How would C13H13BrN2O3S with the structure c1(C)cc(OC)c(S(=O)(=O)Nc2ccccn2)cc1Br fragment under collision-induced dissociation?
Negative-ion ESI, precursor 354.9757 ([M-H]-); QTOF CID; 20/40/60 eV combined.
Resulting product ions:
m/z 354.976  100; 78.920  75; 322.949  43; 291.012  27; 275.990  20; 91.031  15; 93.047  9; 196.063  9; 158.060  3.
Collision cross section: 168.0
